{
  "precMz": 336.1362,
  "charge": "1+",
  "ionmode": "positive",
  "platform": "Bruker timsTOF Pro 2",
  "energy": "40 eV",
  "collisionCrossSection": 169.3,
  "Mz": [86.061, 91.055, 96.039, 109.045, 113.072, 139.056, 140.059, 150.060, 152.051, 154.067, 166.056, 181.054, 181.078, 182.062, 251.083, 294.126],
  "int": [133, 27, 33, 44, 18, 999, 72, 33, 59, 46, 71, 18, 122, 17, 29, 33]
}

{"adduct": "[M+H]+", "fragments": "181.078 C9H10FN2O+; 139.056 C8H8FO+; 86.061 C4H8NO+", "diagnostic_ions": "109.045 = fluorobenzyl", "formula": "C16H18FN3O4", "groups": "amide, methoxy, benzene ring, morpholine, aryl fluoride", "smiles": "COc1ccc(Cc2noc(C3CN(C(C)=O)CCO3)n2)c(F)c1"}
